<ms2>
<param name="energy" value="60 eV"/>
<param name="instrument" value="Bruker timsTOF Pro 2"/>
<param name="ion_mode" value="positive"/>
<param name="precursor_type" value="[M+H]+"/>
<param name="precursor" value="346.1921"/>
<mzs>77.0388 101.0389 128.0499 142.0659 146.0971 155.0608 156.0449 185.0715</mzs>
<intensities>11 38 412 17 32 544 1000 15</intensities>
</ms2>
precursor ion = C22H24N3O+
fragments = 156.0449 C10H6NO+; 155.0608 C10H7N2+; 146.0971 C10H12N+; 128.0499 C9H6N+; 101.0389 C8H5+
formula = C22H23N3O
rdbe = 13
groups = amide; tertiary amine; benzene ring; pyridine
smiles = O=C(NCCCN1CCc2ccccc2C1)c1cccc2cccnc12
